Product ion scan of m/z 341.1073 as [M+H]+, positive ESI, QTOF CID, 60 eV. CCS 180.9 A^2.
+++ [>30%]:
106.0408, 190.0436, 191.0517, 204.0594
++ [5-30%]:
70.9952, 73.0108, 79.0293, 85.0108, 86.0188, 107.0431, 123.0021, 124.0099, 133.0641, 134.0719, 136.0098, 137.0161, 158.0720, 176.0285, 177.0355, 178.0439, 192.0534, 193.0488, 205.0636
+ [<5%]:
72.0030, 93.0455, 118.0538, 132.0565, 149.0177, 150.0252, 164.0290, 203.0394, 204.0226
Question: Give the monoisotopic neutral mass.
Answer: 340.0994
Question: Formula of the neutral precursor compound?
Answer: C17H16N4O2S
Question: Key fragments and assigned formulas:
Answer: 204.0226 C9H6N3OS+, 178.0439 C8H8N3S+, 176.0285 C8H6N3S+, 164.0290 C7H6N3S+, 136.0098 C6H4N2S+, 124.0099 C5H4N2S+, 123.0021 C5H3N2S+, 79.0293 C4H3N2+
Question: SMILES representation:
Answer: Cc1nc(-c2ncccn2)sc1C(=O)NCCOc1ccccc1
